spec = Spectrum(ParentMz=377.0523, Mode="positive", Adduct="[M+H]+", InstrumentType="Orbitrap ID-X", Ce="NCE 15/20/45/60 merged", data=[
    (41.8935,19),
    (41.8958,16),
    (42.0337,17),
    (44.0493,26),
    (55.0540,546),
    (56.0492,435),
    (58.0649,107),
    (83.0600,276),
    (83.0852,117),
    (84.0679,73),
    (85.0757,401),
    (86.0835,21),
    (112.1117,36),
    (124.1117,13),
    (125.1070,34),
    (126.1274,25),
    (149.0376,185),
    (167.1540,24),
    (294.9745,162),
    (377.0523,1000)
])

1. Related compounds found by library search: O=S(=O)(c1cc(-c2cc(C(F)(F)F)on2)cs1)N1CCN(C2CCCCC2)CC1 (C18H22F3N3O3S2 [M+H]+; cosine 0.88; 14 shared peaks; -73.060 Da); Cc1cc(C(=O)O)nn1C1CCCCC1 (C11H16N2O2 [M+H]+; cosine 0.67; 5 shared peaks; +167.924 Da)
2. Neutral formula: C14H21BrN2O3S
3. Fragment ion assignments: 85.0757 C4H9N2+, 56.0492 C3H6N+, 55.0540 C4H7+
4. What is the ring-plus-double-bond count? 5
5. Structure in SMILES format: O=S(=O)(c1ccc(Br)o1)N1CCN(C2CCCCC2)CC1
